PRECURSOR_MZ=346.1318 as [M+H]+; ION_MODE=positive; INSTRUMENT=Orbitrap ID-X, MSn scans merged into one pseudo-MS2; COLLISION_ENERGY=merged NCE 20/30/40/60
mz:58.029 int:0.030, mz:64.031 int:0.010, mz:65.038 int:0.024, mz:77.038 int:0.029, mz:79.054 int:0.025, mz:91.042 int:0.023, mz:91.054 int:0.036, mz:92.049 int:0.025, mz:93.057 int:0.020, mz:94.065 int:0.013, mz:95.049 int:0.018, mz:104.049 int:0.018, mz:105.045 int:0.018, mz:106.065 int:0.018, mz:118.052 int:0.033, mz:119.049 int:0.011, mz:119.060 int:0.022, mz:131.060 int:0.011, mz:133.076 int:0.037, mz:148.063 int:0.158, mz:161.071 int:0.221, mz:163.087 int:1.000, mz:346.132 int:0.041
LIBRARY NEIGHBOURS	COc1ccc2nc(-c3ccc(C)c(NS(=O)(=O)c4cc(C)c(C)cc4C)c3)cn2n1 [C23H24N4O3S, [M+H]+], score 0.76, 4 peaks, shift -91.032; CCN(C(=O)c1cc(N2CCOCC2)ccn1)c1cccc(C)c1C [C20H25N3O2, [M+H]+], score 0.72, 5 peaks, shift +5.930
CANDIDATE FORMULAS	C18H20ClN3O2 (+0.3 ppm), C8H18ClF2N9O2 (+1.5 ppm), C11H20ClN9S (-1.6 ppm), C9H24N5O5PS (+2.7 ppm), C16H19N5O2S (-4.1 ppm); 31 CHNOPSFCl formulas within 5 ppm
FORMULA	C18H20ClN3O2
GROUPS	amide; benzene ring; aryl chloride
SMILES	c1c(Cl)cccc1CCC(=O)NC1CCc2nn(C)c(=O)cc2C1
